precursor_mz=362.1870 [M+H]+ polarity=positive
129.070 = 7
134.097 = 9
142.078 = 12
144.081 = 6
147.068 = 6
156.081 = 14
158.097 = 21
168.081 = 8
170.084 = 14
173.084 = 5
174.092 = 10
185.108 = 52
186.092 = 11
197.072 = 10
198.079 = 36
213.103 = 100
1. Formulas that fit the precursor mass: C15H28F4NO2P (+1.0 ppm), C14H25ClFN7O (+1.1 ppm), C22H23N3O2 (+1.9 ppm), C12H24FN9OS (-3.1 ppm), C12H30ClFN5O2P (-3.4 ppm); 28 CHNOPSFCl formulas within 5 ppm
2. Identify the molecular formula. C22H23N3O2
3. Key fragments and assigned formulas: 213.103 C13H13N2O+; 198.079 C12H10N2O+; 185.108 C12H13N2+
4. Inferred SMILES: N(CC)(C(=O)Cn1nc(-c2ccc(C)c(C)c2)ccc1=O)c1ccccc1
5. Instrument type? Orbitrap ID-X
6. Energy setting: 60% (normalized)
